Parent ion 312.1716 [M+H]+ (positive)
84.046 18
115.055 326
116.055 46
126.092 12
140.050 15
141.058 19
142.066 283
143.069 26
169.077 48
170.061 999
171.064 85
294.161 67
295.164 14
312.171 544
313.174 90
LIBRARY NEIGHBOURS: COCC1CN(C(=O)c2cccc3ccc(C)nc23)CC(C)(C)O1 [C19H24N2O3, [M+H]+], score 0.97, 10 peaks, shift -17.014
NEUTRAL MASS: 311.1634
FORMULA: C18H21N3O2
FRAGMENTS: 294.161 C18H20N3O+, 170.061 C11H8NO+, 142.066 C10H8N+
SMILES: C1CN(C(C)C)C(=O)C1NC(=O)c1cccc2ccc(C)nc12
INSTRUMENT: Bruker timsTOF Pro 2
COLLISION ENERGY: stepped 20/40/60 eV
CCS: 174.1
